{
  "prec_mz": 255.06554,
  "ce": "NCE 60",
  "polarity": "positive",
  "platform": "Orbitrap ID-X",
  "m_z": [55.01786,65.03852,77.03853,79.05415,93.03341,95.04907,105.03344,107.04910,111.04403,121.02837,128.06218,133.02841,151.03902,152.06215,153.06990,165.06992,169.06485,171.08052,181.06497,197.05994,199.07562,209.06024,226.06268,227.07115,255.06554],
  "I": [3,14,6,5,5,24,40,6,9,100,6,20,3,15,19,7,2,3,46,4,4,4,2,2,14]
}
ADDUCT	[M+H]+
NEUTRAL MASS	254.0579
CANDIDATE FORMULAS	C15H10O4 (+1.4 ppm), C9H16Cl2N2O2 (-2.4 ppm), C12H11FO5 (-3.1 ppm); 14 CHNOPSFCl formulas within 5 ppm
FORMULA	C15H10O4
DIAGNOSTIC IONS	77.03853 = phenyl
NAME	3,4'-DIHYDROXYFLAVONE
SMILES	O=c1c(O)c(-c2ccc(O)cc2)oc2ccccc12
